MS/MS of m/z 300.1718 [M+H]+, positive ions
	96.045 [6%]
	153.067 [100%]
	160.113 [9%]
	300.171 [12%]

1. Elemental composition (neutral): C17H21N3O2
2. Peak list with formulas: 160.113 C11H14N+, 153.067 C7H9N2O2+
3. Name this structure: 1,3-dimethyl-5-[(4-methyl-1,2,3,4-tetrahydroquinolin-1-yl)methyl]-1,2,3,4-tetrahydropyrimidine-2,4-dione
4. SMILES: CC1CCN(Cc2cn(C)c(=O)n(C)c2=O)c2ccccc21
5. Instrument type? Bruker timsTOF Pro 2
6. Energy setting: 20 eV
